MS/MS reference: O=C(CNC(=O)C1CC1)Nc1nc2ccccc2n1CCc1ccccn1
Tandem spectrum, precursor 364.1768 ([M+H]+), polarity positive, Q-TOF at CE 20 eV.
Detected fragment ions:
(106.0662, 0.269),(134.0722, 0.294),(259.1196, 1.000),(364.1778, 0.088)
CCS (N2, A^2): 183.6
